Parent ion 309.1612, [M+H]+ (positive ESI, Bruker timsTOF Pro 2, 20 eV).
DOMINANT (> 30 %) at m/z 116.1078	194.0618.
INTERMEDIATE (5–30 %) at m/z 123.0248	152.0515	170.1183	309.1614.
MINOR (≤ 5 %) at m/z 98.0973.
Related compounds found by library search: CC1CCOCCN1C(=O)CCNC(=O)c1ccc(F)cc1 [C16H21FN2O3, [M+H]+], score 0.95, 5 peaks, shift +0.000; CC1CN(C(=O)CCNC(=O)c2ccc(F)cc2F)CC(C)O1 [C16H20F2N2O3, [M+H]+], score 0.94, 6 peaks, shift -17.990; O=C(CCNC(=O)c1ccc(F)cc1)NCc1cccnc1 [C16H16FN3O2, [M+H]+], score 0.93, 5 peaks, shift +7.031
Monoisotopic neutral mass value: 308.1536
Formula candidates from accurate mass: C16H21FN2O3 (+1.0 ppm), C14H23F3N2S (+1.7 ppm), C11H24N4O4S (+6.8 ppm); 27 CHNOPSFCl formulas within 10 ppm
Formula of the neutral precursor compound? C16H21FN2O3
Fragment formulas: 194.0618 C10H9FNO2+; 170.1183 C9H16NO2+; 152.0515 C8H7FNO+; 123.0248 C7H4FO+; 116.1078 C6H14NO+; 98.0973 C6H12N+
Total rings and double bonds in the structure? 7
Functional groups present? amide; benzene ring; morpholine; aryl fluoride
Structure, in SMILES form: CC1CN(C(=O)CCNC(=O)c2ccc(F)cc2)CC(C)O1
